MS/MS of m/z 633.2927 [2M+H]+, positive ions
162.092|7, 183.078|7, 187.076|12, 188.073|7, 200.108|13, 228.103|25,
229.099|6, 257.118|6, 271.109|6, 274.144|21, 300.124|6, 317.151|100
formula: C17H20N2O4
smiles: c1cc(C2NC(=O)NC(C)=C2C(=O)OCC)ccc1OCC=C
instrument: Bruker timsTOF Pro 2
collision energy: 20/40/60 eV combined
ccs: 259.4
